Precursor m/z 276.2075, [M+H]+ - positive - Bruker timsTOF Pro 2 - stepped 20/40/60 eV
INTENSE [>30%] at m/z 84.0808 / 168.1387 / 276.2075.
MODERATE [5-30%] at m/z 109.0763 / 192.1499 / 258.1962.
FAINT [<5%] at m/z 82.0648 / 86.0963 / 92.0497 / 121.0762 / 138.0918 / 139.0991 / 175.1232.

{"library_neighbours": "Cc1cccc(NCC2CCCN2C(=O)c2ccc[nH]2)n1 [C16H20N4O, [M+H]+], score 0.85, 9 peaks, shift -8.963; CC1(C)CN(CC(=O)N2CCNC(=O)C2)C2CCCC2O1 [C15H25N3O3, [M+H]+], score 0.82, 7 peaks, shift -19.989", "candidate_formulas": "C16H25N3O (+1.7 ppm), C13H26FN3O2 (-2.5 ppm), C9H22FN9 (+7.3 ppm); 5 CHNOPSFCl formulas within 10 ppm", "formula": "C16H25N3O", "precursor_ion": "C16H26N3O+", "groups": "amide; pyridine; pyrrolidine", "smiles": "c1ccc(C)nc1NCC1CCCN1C(=O)C(C)CC"}
